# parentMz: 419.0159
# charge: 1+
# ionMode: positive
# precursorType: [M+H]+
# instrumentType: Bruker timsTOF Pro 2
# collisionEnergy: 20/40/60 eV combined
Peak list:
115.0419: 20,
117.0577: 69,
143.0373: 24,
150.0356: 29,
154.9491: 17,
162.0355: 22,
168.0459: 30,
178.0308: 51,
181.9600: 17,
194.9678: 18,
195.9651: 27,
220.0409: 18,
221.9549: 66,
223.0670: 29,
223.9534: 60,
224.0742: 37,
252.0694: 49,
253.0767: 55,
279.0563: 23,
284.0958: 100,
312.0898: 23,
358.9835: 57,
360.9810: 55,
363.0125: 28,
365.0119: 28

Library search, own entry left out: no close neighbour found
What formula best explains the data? C17H12BrFN4O3
Looking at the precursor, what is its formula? C17H13BrFN4O3+
Output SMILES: COC(=O)c1cc(NC(=O)c2cn(-c3ccccc3Br)nn2)ccc1F
Any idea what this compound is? methyl 5-[1-(2-bromophenyl)-1H-1,2,3-triazole-4-amido]-2-fluorobenzoate
